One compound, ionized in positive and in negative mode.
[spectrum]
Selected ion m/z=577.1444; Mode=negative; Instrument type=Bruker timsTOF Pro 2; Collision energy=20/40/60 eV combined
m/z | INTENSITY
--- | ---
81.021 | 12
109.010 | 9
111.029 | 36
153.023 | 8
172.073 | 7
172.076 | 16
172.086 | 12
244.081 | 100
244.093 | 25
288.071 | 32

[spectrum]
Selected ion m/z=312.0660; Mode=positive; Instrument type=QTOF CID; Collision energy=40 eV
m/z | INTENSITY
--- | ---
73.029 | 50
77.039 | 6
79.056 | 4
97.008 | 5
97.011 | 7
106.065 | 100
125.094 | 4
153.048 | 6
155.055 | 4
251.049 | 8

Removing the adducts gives 289.0758 from 577.1444 as [2M-H]-; 289.0768 from 312.0660 as [M+Na]+.
1. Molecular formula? C15H15NO3S
2. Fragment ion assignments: from the [M+Na]+ precursor, 251.049 C14H12NaOS+, 106.065 C7H8N+, 97.011 C5H5S+, 77.039 C6H5+
3. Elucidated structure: O=C(CCc1cccs1)NC(C(=O)O)c1ccccc1
